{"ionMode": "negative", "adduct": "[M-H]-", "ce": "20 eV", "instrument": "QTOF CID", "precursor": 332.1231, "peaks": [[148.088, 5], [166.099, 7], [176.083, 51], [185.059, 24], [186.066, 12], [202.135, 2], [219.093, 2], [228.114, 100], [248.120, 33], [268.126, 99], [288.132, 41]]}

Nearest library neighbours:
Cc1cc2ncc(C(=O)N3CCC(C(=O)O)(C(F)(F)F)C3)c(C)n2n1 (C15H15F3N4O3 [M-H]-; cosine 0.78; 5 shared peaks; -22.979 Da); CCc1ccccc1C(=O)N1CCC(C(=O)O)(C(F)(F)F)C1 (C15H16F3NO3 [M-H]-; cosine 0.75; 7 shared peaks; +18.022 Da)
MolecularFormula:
C14H18F3N3O3
Which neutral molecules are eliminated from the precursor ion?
CO2 (carbon dioxide) to 288.132
Compound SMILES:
OC(=O)C1(C(F)(F)F)CCN(C(=O)c2cnn(C(C)C)c2C)C1
